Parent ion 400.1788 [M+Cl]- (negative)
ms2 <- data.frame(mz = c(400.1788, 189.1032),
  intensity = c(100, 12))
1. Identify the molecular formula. C22H27N3O2
2. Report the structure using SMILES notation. CC(C)(C)c1ccc(NC(=O)NCC2CC(=O)N(c3ccccc3)C2)cc1
3. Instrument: Orbitrap ID-X
4. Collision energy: NCE 20
